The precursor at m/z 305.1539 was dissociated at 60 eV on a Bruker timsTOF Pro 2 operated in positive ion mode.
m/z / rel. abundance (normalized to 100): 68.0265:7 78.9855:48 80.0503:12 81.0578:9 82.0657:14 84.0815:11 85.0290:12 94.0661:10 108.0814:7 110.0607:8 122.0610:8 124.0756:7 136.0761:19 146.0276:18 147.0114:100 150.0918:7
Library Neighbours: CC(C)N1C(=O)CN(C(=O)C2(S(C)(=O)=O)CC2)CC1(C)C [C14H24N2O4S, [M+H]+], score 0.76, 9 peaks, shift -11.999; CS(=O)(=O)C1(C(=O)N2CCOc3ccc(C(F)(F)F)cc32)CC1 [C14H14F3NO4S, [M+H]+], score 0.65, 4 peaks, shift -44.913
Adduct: [M+H]+
Neutral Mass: 304.1457
Candidate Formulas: C13H24N2O4S (+3.1 ppm), C10H22F2N2O6 (+6.7 ppm), C15H25ClO4 (+8.2 ppm), C10H20N6O5 (-9.5 ppm); 28 CHNOPSFCl formulas within 10 ppm
Formula: C13H24N2O4S
Smiles: COCCN1CCCN(C(=O)C2(S(C)(=O)=O)CC2)CC1
